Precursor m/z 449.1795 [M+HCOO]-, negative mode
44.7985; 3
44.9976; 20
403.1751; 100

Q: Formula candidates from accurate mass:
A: C21H23F3N4O (-2.7 ppm), C16H34FO6PS (+3.8 ppm), C11H27ClF2N10S (+3.8 ppm); 61 CHNOPSFCl formulas within 5 ppm
Q: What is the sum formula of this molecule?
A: C21H23F3N4O
Q: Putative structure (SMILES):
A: O=C(NC1CCN(c2cc3c(nn2)CCCC3)CC1)c1cccc(C(F)(F)F)c1
Q: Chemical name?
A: N-[1-(5,6,7,8-tetrahydrocinnolin-3-yl)piperidin-4-yl]-3-(trifluoromethyl)benzamide
Q: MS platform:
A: Orbitrap ID-X
Q: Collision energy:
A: NCE 15
